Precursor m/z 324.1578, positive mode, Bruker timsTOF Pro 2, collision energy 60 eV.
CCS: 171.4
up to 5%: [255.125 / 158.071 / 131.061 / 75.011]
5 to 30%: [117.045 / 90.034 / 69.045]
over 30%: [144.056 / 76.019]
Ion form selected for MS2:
[M+H]+
Neutral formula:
C16H17N7O
In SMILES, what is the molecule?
O=C(c1cc(-n2cccn2)ccn1)N1CCCC1Cn1ccnn1
